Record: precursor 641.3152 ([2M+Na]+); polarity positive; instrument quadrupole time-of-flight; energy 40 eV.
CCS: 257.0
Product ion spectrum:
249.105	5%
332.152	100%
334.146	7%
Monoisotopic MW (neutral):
309.1623
Best-fit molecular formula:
C14H23N5OS
Assigned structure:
S(Cc1nnnn1C1CC1)C(C)C(=O)NC1CCCCC1
